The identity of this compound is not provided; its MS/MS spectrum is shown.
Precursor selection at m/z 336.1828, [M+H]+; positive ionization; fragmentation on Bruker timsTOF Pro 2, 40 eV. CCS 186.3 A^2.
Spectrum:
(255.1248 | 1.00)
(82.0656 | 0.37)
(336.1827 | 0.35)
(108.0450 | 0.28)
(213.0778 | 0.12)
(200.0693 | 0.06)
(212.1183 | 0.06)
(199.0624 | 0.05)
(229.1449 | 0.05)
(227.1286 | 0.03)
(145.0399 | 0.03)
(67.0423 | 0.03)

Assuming [M+H]+, what neutral mass results? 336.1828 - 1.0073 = 335.1755 Da.
Exam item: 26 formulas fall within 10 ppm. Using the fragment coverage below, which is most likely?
C11H23ClFN9 +1.9 ppm, 94%
C19H21N5O +2.7 ppm, 97%
C11H25N7O3S +4.7 ppm, 89%
C12H26N5O4P +9.8 ppm, 87%
Highest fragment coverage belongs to C19H21N5O, which deviates by +2.7 ppm and has RDBE 12.
Working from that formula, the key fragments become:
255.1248 C14H15N4O+, loss of C5H7N
213.0778 C11H9N4O+, loss of C8H13N
212.1183 C13H14N3+, loss of C6H8N2O
200.0693 C10H8N4O+, loss of C9H14N
199.0624 C10H7N4O+, loss of C9H15N
108.0450 C6H6NO+, loss of C13H16N4
82.0656 C5H8N+, loss of C14H14N4O
The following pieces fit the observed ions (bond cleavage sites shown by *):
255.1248 *C(=O)Nc1cccc(-c2nnc3n2CCCCC3)c1
212.1183 *c1cccc(-c2nnc3n2CCCCC3)c1
108.0450 *C(=O)c1cccn1C
82.0656 *c1cccn1C
Result: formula C19H21N5O, SMILES Cn1cccc1C(=O)Nc1cccc(-c2nnc3n2CCCCC3)c1
